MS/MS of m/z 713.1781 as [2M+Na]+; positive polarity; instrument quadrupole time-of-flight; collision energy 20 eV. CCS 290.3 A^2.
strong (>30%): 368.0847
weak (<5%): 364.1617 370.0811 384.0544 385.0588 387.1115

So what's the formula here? C17H16FN3O2S
